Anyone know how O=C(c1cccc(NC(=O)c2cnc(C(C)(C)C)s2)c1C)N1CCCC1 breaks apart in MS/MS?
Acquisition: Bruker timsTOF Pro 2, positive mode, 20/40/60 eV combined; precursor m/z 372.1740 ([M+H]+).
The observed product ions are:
83.990 ... 11 C3H2NS+, 86.006 ... 6 C3H4NS+, 98.060 ... 12 C5H8NO+, 127.045 ... 4 C6H9NS+, 140.053 ... 13 C7H10NS+, 142.069 ... 10 C7H12NS+, 160.040 ... 9 C9H6NO2+, 168.048 ... 16 C8H10NOS+, 218.027 ... 3, 231.113 ... 10 C13H15N2O2+, 273.106 ... 4 C15H17N2OS+, 301.101 ... 54 C16H17N2O2S+, 303.100 ... 5, 372.175 ... 100 C20H26N3O2S+
Ion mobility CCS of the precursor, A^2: 191.6
